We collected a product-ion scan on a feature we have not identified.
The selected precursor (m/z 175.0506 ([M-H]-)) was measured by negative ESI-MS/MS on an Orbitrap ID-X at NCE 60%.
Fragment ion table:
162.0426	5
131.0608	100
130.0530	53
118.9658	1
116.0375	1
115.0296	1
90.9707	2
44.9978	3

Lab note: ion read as [M-H]-, so M = 175.0506 + 1.0073 = 176.0579 Da.
Mass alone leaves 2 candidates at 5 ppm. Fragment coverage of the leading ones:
C4H9ClN6 +0.9 ppm, 3%
C9H8N2O2 -4.0 ppm, 98%
Fragment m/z 131.0608 (C8H7N2-) is derivable from C9H8N2O2 only; C4H9ClN6 lacks the atoms for it.
Fragment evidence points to C9H8N2O2; deviation -4.0 ppm, 7 rings plus double bonds.
Taking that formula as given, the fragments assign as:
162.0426 C8H6N2O2-, loss of CH
131.0608 C8H7N2-, loss of carbon dioxide (CO2)
130.0530 C8H6N2-, loss of CHO2
Matched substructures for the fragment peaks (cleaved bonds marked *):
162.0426 *c1nc2ccc(C(=O)O)cc2[nH]1
131.0608 *c1ccc2nc(C)[nH]c2c1
130.0530 *c1ccc2nc(C)[nH]c2c1
Compound: Cc1nc2ccc(C(=O)O)cc2[nH]1; Formula: C9H8N2O2
